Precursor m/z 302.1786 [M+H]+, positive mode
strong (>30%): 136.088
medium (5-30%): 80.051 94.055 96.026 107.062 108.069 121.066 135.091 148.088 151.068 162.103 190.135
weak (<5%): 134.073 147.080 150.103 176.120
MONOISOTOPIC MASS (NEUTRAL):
301.1703
Formula:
C16H20FN5
Note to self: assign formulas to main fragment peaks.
190.135 C11H16N3+, 162.103 C9H12N3+, 151.068 C8H8FN2+, 148.088 C8H10N3+, 136.088 C7H10N3+, 121.066 C6H7N3+, 107.062 C6H7N2+, 80.051 C5H6N+
For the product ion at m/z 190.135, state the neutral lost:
C5H5FN2
Predicted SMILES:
CCc1cc(N2CCC(Nc3ccc(F)cn3)CC2)ncn1
Which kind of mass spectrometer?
Bruker timsTOF Pro 2
CE:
60 eV
CCS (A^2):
177.8
